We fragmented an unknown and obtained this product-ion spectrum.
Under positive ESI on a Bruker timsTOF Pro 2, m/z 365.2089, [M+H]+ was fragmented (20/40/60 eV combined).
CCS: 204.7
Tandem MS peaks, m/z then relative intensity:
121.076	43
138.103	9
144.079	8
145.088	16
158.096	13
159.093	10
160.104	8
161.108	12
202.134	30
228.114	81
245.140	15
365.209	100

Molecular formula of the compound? C20H24N6O. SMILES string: Cc1cc(C)cc(-n2nc(NC(=O)NC3CCc4[nH]ncc4C3)cc2C)c1. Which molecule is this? 3-[1-(3,5-dimethylphenyl)-5-methyl-1H-pyrazol-3-yl]-1-(4,5,6,7-tetrahydro-1H-indazol-5-yl)urea.
